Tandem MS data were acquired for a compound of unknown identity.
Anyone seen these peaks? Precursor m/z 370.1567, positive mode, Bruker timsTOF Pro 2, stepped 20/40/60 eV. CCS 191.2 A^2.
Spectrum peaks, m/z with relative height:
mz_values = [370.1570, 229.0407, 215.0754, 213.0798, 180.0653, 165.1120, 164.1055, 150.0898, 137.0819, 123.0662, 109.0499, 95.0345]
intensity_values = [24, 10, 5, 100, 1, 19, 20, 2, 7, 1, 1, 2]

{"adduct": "[M+Na]+", "neutral_mass": "347.1667", "precursor_ion": "C18H25N3NaO2S+", "formula": "C18H25N3O2S", "smiles": "CCC(C)(C)NC(=O)C(C)S(=O)Cc1ccc(-n2cccn2)cc1"}
